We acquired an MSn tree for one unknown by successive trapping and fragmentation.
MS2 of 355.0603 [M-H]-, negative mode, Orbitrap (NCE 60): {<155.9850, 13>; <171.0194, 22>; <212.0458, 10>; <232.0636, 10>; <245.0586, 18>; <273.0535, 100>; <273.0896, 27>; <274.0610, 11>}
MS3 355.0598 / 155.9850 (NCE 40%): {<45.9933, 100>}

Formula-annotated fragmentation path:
C17H12ClN4O3-, minus C11H9N3O gives C6H3ClNO2-
What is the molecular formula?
C17H13ClN4O3
Compound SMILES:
Cc1cc(NC(=O)c2cc([N+](=O)[O-])ccc2Cl)n(-c2ccccc2)n1
